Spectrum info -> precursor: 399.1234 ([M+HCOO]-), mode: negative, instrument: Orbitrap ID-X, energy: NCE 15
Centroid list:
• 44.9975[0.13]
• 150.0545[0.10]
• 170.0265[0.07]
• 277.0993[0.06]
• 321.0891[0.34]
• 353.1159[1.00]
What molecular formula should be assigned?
C16H22N2O5S
Groups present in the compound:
ester; amide; methoxy; thioether; benzene ring
Candidate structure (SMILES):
C(=O)(NCC(=O)NC(CCSC)C(=O)OC)c1ccc(OC)cc1
Putative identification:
methyl N-((4-methoxyphenyl)carbonyl)glycylmethioninate
